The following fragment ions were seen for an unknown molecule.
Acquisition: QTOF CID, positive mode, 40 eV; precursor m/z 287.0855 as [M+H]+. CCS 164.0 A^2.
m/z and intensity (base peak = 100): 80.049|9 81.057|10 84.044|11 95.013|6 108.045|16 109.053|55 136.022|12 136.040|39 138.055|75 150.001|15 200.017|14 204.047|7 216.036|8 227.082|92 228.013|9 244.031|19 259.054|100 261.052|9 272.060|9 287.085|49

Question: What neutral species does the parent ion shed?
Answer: C2H4 (ethylene) to 259.054
Question: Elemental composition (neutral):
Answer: C15H14N2O2S
Question: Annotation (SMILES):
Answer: Cn1cc(C(=O)N2CCSc3ccccc32)ccc1=O
